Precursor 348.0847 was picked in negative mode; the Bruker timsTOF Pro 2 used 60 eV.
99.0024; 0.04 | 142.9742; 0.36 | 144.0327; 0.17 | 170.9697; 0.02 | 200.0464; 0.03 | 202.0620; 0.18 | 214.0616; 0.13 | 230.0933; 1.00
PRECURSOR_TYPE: [M-H]-
Candidate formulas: C16H19N3O2S2 (+0.3 ppm), C15H21ClFNO3S (+1.4 ppm), C13H17F2N3O4S (+3.4 ppm), C9H20ClN3O9 (+9.1 ppm), C12H17ClFN5O4 (-9.5 ppm); 96 CHNOPSFCl formulas within 10 ppm
Identify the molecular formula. C16H19N3O2S2
Identify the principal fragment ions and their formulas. 142.9742 C4H3N2S2-
Structure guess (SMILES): Cc1nc(NC(=O)c2cccc(C(=O)N(C)CC)c2)sc1SC
